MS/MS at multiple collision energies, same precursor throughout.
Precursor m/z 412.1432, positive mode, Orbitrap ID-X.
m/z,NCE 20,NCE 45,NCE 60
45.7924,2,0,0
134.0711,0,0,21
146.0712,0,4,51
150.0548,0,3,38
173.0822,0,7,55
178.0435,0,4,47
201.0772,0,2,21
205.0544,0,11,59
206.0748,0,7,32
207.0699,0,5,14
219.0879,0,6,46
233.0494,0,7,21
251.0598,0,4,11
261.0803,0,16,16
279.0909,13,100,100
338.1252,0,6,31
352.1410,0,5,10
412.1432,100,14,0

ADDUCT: [M+H]+
FRAGMENTS: 352.1410 C18H18N5O3+, 338.1252 C17H16N5O3+, 261.0803 C12H13N4OS+, 233.0494 C10H9N4OS+, 207.0699 C9H11N4S+, 205.0544 C9H9N4S+, 201.0772 C10H9N4O+, 173.0822 C9H9N4+
FORMULA: C20H21N5O3S
SMILES: Cc1cn2nc(C(=O)Nc3ccc4c(c3)OCCO4)cc2c(N2CCSCC2)n1
